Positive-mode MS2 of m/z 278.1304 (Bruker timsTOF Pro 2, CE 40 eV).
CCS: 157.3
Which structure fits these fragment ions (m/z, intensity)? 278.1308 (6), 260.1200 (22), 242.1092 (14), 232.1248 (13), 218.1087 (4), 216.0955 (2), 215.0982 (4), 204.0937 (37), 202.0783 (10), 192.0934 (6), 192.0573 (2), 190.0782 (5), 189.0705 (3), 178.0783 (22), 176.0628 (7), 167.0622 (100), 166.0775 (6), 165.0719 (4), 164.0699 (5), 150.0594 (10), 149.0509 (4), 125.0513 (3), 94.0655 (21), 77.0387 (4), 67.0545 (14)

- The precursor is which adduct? [M+H]+
- Formula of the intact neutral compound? C14H16FN3O2
- Elucidated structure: Cn1c(N2CCCC(C(=O)O)C2)nc2c(F)cccc21
